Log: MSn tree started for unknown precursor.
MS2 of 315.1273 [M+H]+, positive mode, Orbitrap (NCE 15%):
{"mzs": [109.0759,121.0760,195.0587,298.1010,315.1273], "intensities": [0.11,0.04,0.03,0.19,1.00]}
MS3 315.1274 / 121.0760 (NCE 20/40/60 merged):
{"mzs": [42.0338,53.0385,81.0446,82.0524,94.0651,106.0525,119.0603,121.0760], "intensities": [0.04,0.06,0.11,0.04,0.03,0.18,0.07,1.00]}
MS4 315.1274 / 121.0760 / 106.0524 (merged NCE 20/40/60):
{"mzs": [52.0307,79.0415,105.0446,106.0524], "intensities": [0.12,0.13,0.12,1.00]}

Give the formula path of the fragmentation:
C16H19N4OS+, minus C9H10N2OS gives C7H9N2+, minus CH3 gives C6H6N2+
What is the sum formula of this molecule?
C16H18N4OS
Record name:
6-ethoxy-2-{3-[(1H-imidazol-1-yl)methyl]azetidin-1-yl}-1,3-benzothiazole
Q: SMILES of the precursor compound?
CCOc1ccc2nc(N3CC(Cn4ccnc4)C3)sc2c1
